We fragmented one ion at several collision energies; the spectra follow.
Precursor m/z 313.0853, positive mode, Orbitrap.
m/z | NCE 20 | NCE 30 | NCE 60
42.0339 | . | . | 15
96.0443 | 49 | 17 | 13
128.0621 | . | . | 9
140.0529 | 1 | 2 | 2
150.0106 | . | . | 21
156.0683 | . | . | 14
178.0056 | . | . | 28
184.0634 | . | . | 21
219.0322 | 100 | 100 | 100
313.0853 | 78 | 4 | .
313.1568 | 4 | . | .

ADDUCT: [M+H]+
FRAGMENTS: 219.0322 C11H8ClN2O+, 156.0683 C10H8N2+
FORMULA: C16H13ClN4O
SMILES: Cn1cc(C(=O)Nc2ccncc2)c(-c2ccccc2Cl)n1
